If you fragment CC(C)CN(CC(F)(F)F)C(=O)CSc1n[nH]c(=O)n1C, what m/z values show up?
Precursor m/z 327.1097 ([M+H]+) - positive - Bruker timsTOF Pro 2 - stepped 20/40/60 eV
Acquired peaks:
strong (>30%): 144.023 172.018 327.110
medium (5-30%): 74.007 154.084
weak (<5%): 71.025 100.051 112.037 130.008 140.032
Ion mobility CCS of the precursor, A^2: 170.0
